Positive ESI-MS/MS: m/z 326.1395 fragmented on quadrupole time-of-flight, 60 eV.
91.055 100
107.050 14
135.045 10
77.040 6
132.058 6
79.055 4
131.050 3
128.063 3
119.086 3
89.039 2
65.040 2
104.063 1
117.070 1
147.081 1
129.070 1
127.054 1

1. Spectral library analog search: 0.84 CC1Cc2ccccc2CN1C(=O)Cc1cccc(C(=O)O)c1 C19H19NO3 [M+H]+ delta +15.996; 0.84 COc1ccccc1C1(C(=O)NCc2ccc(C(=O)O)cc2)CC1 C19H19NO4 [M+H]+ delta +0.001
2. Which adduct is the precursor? [M+H]+
3. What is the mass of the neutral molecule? 325.1314
4. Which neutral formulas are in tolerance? C20H15N5 (-1.6 ppm), C19H19NO4 (+2.5 ppm), C14H20ClN5O2 (+5.1 ppm), C12H16FN7O3 (+7.3 ppm); 44 CHNOPSFCl formulas within 10 ppm
5. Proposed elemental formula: C19H19NO4
6. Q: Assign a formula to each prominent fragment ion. 135.045 C8H7O2+, 132.058 C9H8O+, 107.050 C7H7O+, 91.055 C7H7+, 77.040 C6H5+
7. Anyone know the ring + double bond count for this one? 11
8. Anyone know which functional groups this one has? carboxylic acid; amide; benzene ring
9. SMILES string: CC(NC(=O)Cc1cccc(C(=O)O)c1)C1COc2ccccc21
10. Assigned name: 3-({[1-(2,3-dihydro-1-benzofuran-3-yl)ethyl]carbamoyl}methyl)benzoic acid
